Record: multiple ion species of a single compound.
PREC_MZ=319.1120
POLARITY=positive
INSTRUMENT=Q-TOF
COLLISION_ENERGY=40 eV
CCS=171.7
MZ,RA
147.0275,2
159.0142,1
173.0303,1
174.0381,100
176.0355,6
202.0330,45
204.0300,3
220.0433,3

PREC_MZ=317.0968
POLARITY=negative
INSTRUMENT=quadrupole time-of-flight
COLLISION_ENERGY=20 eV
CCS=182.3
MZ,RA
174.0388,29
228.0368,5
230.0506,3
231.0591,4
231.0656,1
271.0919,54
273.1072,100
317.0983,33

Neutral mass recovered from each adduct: 318.1047 from 319.1120 as [M+H]+, 318.1041 from 317.0968 as [M-H]-.
formula	C16H18N2O3S
fragments	from the [M+H]+ precursor, 202.0330 C11H8NOS+; 176.0355 C9H6NO3+; 174.0381 C10H8NS+
smiles	CCCN(CC(=O)O)C(=O)c1cccc(-c2nc(C)cs2)c1
